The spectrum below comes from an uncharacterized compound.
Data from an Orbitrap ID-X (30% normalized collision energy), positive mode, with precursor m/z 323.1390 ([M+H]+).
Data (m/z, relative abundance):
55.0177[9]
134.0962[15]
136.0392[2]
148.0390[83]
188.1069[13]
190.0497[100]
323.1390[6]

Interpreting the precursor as [M+H]+ gives M = 323.1390 - 1.0073, i.e. 322.1317 Da.
Even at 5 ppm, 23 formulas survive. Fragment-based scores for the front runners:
C19H18N2O3 -0.1 ppm, 100%
C11H20ClFN6O2 -1.0 ppm, 62%
C9H16F2N8O3 +1.2 ppm, 63%
C16H19FN2O4 -3.6 ppm, 100%
Candidate C19H18N2O3 preferred (-0.1 ppm, RDBE 12); candidates such as C16H19FN2O4 achieve the same coverage only with more heteroatom kinds.
Fragment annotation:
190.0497 C10H8NO3+, loss of C9H11N
188.1069 C12H14NO+, loss of C7H5NO2
148.0390 C8H6NO2+, loss of C11H13NO
134.0962 C9H12N+, loss of C10H7NO3
55.0177 C3H3O+, loss of C16H16N2O2
Parts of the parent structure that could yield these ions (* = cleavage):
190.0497 *C(=O)CCn1c(=O)oc2ccccc21
188.1069 *CCC(=O)N1CCc2ccccc2C1
148.0390 *Cn1c(=O)oc2ccccc21
134.0962 *N1CCc2ccccc2C1
Solution: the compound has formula C19H18N2O3 and SMILES C(=O)(CCn1c(=O)oc2ccccc21)N1CCc2ccccc2C1.
